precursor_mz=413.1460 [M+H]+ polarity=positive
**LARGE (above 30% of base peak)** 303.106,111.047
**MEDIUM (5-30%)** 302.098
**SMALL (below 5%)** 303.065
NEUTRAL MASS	412.1387
CANDIDATE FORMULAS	C26H18F2N2O (0.0 ppm), C13H20N10O4S (-0.6 ppm), C13H23ClF2N8OS (+3.7 ppm); 95 CHNOPSFCl formulas within 5 ppm
FORMULA	C26H18F2N2O
CLASS	Benzenoids / Anthracenes
SMILES	O=C1c2ccccc2C(Cc2ccnc(F)c2)(Cc2ccnc(F)c2)c2ccccc21
INSTRUMENT	Orbitrap ID-X
COLLISION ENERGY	NCE 30
